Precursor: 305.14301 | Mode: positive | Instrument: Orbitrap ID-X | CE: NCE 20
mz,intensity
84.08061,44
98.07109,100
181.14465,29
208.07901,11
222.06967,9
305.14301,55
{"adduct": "[M+H]+", "formula": "C15H20N4OS", "precursor_ion": "C15H21N4OS+", "groups": "amide, piperidine, thiophene", "smiles": "CCn1cnnc1C1CCCCN1C(=O)Cc1ccsc1", "name": "1-[2-(4-ETHYL-4H-1,2,4-TRIAZOL-3-YL)PIPERIDIN-1-YL]-2-(THIOPHEN-3-YL)ETHAN-1-ONE"}
